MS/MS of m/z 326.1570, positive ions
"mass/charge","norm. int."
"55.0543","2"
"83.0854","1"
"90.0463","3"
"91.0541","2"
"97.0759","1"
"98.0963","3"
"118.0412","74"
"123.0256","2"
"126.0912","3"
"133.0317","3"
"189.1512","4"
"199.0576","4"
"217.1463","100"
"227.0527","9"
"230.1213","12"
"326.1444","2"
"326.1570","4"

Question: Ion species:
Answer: [M+H]+
Question: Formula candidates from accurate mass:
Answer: C20H23NOS (-1.0 ppm), C17H21F2NO3 (+2.4 ppm), C14H26Cl2FN3 (+2.9 ppm), C9H20FN7O5 (-3.9 ppm); 14 CHNOPSFCl formulas within 5 ppm
Question: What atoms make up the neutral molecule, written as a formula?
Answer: C20H23NOS
Question: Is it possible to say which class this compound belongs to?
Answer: Benzoic acids and derivatives
Question: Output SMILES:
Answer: O=C(c1ccc(CSc2ccccc2)cc1)N1CCCCCC1
Question: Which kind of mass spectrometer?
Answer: Orbitrap ID-X
Question: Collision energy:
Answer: 45% (normalized)
